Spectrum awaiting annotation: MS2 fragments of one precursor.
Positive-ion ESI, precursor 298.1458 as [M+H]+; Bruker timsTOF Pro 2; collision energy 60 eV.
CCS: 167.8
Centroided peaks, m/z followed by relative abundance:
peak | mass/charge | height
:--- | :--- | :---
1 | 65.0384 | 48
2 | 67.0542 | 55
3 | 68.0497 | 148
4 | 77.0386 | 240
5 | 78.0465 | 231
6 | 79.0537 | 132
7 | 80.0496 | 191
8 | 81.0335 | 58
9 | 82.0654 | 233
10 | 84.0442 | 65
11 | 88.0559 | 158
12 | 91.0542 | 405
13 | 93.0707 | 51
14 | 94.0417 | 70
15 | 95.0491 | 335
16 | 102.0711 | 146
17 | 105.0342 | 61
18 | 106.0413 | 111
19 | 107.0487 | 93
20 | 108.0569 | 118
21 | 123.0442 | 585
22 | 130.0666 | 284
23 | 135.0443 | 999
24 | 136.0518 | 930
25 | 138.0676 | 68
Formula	C15H20FNO4
Smiles	COc1cc(C)ccc1OCC(=O)N1CC(F)CC1CO
